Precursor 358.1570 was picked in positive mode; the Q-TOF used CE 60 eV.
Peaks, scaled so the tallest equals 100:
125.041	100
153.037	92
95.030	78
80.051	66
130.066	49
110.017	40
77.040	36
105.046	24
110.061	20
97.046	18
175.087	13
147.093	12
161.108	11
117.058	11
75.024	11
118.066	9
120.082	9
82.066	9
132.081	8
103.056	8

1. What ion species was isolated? [M+H]+
2. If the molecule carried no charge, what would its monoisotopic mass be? 357.1489
3. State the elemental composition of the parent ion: C19H21FN3O3+
4. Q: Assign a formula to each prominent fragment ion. 175.087 C10H11N2O+, 125.041 C7H6FO+, 118.066 C8H8N+, 97.046 C6H6F+, 95.030 C6H4F+
5. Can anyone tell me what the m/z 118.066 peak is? C8H8N+
6. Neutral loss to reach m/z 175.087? C9H10FNO2
7. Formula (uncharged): C19H20FN3O3
8. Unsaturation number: 11
9. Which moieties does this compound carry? amide; lactam; methoxy; benzene ring; pyridine; aryl fluoride
10. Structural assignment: COc1cc(C(=O)NCC2CC(=O)N(C)C2c2ccncc2)ccc1F
11. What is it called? 4-fluoro-3-methoxy-N-{[(2R,3S)-1-methyl-5-oxo-2-(pyridin-4-yl)pyrrolidin-3-yl]methyl}benzamide
